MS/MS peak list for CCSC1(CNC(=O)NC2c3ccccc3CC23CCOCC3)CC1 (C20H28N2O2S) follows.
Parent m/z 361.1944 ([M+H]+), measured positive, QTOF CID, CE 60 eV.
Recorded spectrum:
{"peak_mz": [169.102, 154.078, 153.071, 145.102, 143.086, 141.071, 131.086, 128.063, 127.055, 117.071, 115.055, 91.055], "relInt": [0.055, 0.327, 0.142, 0.032, 0.604, 0.416, 0.159, 1.000, 0.183, 0.104, 0.198, 0.125], "annotation": ["C13H13+", "C12H10+", "C12H9+", "C11H13+", "C11H11+", "C11H9+", "C10H11+", "C10H8+", "C10H7+", "C9H9+", "C9H7+", "C7H7+"]}
